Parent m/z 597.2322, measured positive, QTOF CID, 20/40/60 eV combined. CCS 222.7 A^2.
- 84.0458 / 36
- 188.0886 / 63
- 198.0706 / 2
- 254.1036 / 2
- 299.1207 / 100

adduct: [2M+H]+
neutral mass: 298.1129
formula: C14H16F2N2O3
fragments: 299.1207 C14H17F2N2O3+; 188.0886 C9H12F2NO+; 84.0458 C4H6NO+
smiles: Cc1ccc(NC(=O)C2CCC(=O)N2)cc1OCC(F)F
